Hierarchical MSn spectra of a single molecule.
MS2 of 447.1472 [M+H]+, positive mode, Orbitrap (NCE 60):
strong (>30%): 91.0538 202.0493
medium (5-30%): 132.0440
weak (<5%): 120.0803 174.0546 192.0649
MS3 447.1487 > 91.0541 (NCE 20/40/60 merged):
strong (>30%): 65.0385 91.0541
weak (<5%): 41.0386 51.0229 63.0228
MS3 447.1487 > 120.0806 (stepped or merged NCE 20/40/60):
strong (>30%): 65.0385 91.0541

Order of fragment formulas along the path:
C24H23N4O3S+ -(C17H16N4O3S)-> C7H7+
C24H23N4O3S+ -(C16H13N3O3S)-> C8H10N+
Formula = C24H22N4O3S
Smiles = O=C(Nc1nc2c(s1)CN(Cc1ccccc1)CC2)c1cccc(N2C(=O)CCC2=O)c1
